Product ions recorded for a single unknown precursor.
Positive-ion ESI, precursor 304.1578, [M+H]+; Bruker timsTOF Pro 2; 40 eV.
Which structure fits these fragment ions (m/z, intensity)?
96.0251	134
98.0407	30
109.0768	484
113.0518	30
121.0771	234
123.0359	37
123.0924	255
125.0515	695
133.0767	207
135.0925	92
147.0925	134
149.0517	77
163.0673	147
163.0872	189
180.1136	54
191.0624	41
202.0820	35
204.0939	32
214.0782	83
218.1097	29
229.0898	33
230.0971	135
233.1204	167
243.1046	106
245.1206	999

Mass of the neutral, [M+H]+ basis: 304.1578 - 1.0073 = 303.1505 Da
With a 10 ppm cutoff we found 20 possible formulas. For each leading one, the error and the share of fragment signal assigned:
C12H19F2N5O2 -0.5 ppm, 58%
C15H18FN5O +3.2 ppm, 99%
C18H17N5 +7.0 ppm, 62%
C12H22FN5OS -7.9 ppm, 59%
C10H21N7O2S +9.2 ppm, 89%
Result: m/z 98.0407 explained (C5H5FN+, C15H18FN5O); not explained (C10H21N7O2S).
With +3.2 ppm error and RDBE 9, C15H18FN5O fits the fragments better than the alternatives.
Identify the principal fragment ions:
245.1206 C13H14FN4+, loss of C2H5NO
233.1204 C12H14FN4+, loss of C3H5NO
163.0872 C9H11N2O+, loss of C6H8FN3
163.0673 C9H8FN2+, loss of C6H11N3O
125.0515 C6H6FN2+, loss of C9H13N3O
Fragments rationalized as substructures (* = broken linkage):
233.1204 *C(CN(*)c1ccc(F)cn1)c1cnn(C)c1C
163.0673 *C1CN(c2ccc(F)cn2)CC1*
The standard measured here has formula C15H18FN5O and structure Cc1c(C2CN(c3ccc(F)cn3)CC2C(N)=O)cnn1C.
